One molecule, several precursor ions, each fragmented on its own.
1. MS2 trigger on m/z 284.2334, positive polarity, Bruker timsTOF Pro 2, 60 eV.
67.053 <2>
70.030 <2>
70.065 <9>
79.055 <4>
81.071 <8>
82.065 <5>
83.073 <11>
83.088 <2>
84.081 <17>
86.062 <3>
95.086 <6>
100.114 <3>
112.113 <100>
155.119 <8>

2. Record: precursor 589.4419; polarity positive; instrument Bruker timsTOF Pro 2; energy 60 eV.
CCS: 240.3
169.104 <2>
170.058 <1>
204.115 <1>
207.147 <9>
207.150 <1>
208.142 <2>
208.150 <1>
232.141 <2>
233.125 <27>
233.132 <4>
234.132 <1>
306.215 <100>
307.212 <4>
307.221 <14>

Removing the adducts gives 283.2261 from 284.2334 as [M+H]+; 283.2263 from 589.4419 as [2M+Na]+.
- So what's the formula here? C15H29N3O2
- Which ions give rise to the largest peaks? from the [2M+Na]+ precursor, 306.215 C15H29N3NaO2+; 207.147 C10H20N2NaO+
- Structure, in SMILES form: C(C)(C)(C)NC(=O)NC(C)C1CCCN(C(=O)CC)C1
